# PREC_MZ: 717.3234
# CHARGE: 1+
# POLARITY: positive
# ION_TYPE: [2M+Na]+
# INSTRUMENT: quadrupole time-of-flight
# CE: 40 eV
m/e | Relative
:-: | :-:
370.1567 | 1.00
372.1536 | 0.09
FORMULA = C18H25N3O2S
